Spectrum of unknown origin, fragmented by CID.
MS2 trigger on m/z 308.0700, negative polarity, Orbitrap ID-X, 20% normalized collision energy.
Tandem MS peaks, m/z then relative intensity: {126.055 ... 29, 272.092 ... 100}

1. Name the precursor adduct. [M+Cl]-
2. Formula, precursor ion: C15H15ClNO4-
3. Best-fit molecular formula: C15H15NO4
4. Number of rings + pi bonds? 9
5. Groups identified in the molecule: amide; alcohol; benzene ring
6. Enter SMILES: O=C(NCC1(O)CCC1)c1cc(=O)c2ccccc2o1
7. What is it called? N-[(1-hydroxycyclobutyl)methyl]-4-oxo-4H-chromene-2-carboxamide
